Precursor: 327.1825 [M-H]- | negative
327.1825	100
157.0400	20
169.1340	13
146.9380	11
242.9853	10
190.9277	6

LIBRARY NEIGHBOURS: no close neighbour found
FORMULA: C18H24N4O2
FRAGMENTS: 169.1340 C9H17N2O-, 157.0400 C9H5N2O-
SMILES: CCCNC(=O)C1CCCN(C(=O)Cc2ccc3cn[nH]c3c2)C1
INSTRUMENT: Orbitrap ID-X
COLLISION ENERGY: NCE 20%
